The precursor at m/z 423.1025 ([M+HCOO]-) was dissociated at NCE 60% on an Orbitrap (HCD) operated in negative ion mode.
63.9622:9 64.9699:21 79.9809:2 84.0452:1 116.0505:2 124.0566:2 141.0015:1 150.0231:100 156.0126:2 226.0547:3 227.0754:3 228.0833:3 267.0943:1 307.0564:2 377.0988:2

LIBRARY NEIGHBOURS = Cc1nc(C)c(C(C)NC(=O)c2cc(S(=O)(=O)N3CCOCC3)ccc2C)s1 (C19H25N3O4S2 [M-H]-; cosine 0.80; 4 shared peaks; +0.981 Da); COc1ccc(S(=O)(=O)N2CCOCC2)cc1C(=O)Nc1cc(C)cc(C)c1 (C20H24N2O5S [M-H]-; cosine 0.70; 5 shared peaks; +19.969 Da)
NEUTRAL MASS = 378.1050
FORMULA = C18H19FN2O4S
FRAGMENTS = 150.0231 C4H8NO3S-; 64.9699 HO2S-; 63.9622 O2S-
SMILES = Cc1cc(NC(=O)c2cccc(S(=O)(=O)NC3CCOC3)c2)ccc1F
